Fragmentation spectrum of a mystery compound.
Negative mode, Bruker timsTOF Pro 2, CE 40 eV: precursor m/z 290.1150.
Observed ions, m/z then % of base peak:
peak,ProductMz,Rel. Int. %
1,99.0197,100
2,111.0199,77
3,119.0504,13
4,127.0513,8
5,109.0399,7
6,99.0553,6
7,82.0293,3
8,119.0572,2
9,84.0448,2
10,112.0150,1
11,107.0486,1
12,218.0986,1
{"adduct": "[M-H]-", "neutral_mass": "291.1219", "precursor_ion": "C14H16N3O4-", "fragments": "127.0513 C5H7N2O2-, 119.0504 C8H7O-, 111.0199 C4H3N2O2-, 109.0399 C5H5N2O-, 99.0197 C3H3N2O2-", "formula": "C14H17N3O4", "rdbe": "8", "groups": "amide, imide, urea, furan", "smiles": "O=C(CCC1NC(=O)NC1=O)NC1CCCc2occc21", "name": "3-(2,5-dioxoimidazolidin-4-yl)-N-(4,5,6,7-tetrahydro-1-benzofuran-4-yl)propanamide"}
